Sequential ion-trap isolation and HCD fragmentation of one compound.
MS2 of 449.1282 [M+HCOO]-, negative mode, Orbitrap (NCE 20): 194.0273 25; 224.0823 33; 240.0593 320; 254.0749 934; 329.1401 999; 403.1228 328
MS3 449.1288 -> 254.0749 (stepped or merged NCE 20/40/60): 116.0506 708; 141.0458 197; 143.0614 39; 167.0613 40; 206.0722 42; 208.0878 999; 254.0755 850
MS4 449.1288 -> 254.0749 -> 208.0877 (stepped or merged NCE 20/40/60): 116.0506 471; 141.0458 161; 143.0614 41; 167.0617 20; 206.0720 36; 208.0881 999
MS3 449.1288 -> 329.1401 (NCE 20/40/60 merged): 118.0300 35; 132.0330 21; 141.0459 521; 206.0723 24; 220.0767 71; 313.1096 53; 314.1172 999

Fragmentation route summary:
C23H21N4O4S- -(C9H9NO4)-> C14H12N3S- -(CH2S)-> C13H10N3-
{"formula": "C22H20N4O2S", "smiles": "COc1ccc(NC(=O)CSc2cc(C)nc3c(-c4ccccc4)cnn23)cc1"}
